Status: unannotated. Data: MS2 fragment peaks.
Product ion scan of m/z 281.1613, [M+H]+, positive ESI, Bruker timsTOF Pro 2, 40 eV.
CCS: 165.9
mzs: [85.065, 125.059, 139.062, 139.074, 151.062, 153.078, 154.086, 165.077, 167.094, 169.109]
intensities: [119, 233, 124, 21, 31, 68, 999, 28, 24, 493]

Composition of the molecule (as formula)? C13H20N4O3. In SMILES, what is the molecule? COc1ncnc(N(C)C)c1NC(=O)C1CCOCC1. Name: N-[4-(dimethylamino)-6-methoxypyrimidin-5-yl]oxane-4-carboxamide.
